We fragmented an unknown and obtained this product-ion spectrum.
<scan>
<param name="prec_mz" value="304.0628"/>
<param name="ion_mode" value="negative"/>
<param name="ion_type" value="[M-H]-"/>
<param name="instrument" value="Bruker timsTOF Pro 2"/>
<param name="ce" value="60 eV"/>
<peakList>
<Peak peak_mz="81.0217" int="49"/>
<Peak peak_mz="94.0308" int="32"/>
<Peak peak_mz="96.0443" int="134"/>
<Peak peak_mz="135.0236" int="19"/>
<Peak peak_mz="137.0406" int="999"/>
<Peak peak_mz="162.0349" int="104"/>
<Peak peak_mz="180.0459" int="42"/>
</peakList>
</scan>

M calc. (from [M-H]-): 304.0628 + 1.0073 = 305.0701 Da
Accurate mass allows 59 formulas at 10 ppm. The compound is C15H12FNO5 (+0.4 ppm, 10 rings plus double bonds).
Main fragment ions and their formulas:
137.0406 C8H6FO-, loss of C7H5NO4
96.0443 C5H6NO-, loss of C10H5FO4
81.0217 C4H3NO-, loss of C11H8FO4
Here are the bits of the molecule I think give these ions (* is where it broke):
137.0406 *C1Cc2cccc(F)c2O1
96.0443 *NCc1ccc(*)o1
Taken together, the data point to c1cc(CNC(=O)C2Cc3cccc(F)c3O2)oc1C(=O)O (C15H12FNO5).
A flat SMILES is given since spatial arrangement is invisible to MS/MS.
